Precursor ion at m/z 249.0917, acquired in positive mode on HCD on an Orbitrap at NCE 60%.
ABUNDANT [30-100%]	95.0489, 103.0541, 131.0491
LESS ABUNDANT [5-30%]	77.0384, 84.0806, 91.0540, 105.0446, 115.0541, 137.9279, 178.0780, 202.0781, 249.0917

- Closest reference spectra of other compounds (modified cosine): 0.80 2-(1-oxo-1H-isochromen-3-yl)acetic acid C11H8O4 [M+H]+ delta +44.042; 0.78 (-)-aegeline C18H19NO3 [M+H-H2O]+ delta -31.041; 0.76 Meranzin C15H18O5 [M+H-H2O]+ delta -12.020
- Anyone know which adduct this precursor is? [M+H-H2O]+
- Neutral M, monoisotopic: 266.0943
- From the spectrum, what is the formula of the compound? C17H14O3
- Structurally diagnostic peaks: 91.0540 = benzyl/tropylium; 77.0384 = phenyl
- Chemotaxonomic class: Hydroxycinnamic acids and derivatives
- Anyone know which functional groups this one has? ketone, phenol, benzene ring
- In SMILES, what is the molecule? O=C(C=Cc1ccccc1O)C=Cc1ccccc1O
- Compound: 2-HBA
